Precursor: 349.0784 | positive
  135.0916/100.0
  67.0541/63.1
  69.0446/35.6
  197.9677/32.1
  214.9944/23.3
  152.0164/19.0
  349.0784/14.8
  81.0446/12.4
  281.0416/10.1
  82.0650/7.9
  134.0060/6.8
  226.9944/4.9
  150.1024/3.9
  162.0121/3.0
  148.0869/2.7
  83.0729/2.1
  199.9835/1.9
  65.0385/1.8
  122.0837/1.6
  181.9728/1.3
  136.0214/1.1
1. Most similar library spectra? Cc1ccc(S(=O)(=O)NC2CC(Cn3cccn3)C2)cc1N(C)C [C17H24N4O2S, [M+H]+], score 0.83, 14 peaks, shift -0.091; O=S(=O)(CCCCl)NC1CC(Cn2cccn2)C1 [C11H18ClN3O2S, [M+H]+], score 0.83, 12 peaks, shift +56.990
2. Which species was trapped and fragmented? [M+H]+
3. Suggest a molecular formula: C15H16N4O2S2
4. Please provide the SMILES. O=S(=O)(NC1CC(Cn2cccn2)C1)c1cnc2ccsc2c1
5. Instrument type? Orbitrap ID-X
6. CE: NCE 30
